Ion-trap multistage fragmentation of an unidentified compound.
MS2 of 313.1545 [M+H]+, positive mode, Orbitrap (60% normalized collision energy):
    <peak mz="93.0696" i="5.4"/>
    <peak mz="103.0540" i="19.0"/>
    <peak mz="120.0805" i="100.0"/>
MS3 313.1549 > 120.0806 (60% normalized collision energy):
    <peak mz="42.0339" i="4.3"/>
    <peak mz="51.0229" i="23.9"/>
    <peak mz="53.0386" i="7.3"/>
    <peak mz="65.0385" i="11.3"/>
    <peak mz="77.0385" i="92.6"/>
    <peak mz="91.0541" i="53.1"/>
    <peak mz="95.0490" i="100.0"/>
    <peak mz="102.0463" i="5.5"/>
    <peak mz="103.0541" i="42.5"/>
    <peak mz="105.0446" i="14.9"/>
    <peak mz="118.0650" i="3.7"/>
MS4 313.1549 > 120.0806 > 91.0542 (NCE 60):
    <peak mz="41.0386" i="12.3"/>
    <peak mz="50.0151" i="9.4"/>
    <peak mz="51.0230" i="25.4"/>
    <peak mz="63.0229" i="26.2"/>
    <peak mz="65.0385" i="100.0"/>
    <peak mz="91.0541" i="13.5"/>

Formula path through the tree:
C18H21N2O3+ -(C10H11NO3)-> C8H10N+ -(CH3N)-> C7H7+
formula: C18H20N2O3
name: H-phe-phe-oh
smiles: NC(Cc1ccccc1)C(=O)NC(Cc1ccccc1)C(=O)O
